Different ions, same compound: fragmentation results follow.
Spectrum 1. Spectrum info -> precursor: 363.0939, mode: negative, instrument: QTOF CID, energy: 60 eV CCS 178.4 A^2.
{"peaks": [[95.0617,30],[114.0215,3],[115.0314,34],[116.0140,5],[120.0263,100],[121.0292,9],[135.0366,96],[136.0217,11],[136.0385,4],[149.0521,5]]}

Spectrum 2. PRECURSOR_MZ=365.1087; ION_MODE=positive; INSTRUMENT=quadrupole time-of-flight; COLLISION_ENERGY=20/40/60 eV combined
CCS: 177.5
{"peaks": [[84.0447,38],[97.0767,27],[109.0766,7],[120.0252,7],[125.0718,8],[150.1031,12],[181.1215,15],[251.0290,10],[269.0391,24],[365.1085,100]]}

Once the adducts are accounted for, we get 364.1012 from 363.0939 as [M-H]-; 364.1014 from 365.1087 as [M+H]+.
Anyone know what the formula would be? C16H17FN4O3S. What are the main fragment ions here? from the [M-H]- precursor, 120.0263 C7H3FN-, 116.0140 C7H2NO-, 95.0617 C5H7N2-. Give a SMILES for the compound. CCn1cc(C2OCCC2NS(=O)(=O)c2cccc(F)c2C#N)cn1.
